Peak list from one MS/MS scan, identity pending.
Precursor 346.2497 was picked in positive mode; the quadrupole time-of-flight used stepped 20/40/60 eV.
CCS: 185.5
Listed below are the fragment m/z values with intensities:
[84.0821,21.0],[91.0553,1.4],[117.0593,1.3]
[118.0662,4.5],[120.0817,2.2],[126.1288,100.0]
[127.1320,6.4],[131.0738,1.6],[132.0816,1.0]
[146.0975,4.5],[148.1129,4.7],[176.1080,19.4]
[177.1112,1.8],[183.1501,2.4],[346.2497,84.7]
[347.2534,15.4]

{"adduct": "[M+H]+", "neutral_mass": "345.2416", "precursor_ion": "C20H32N3O2+", "fragments": "176.1080 C11H14NO+; 148.1129 C10H14N+; 126.1288 C8H16N+; 118.0662 C8H8N+; 84.0821 C5H10N+", "diagnostic_ions": "84.0821 = tetrahydropyridinium (piperidine type)", "formula": "C20H31N3O2", "groups": "amide; tertiary amine; aniline nitrogen; benzene ring; piperidine; morpholine", "smiles": "CC(C)N1CCCCC1C(=O)NCc1ccccc1N1CCOCC1", "name": "N-{[2-(morpholin-4-yl)phenyl]methyl}-1-(propan-2-yl)piperidine-2-carboxamide"}
